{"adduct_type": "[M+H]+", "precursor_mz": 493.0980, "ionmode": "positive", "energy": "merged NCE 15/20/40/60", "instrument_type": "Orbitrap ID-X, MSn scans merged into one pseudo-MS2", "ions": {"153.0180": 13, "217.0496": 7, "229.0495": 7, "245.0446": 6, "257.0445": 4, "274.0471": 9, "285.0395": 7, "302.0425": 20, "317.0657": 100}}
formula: C22H20O13
name: Isorhamnetin 3-glucuronide
smiles: COc1cc(-c2oc3cc(O)cc(O)c3c(=O)c2OC2OC(C(=O)O)C(O)C(O)C2O)ccc1O
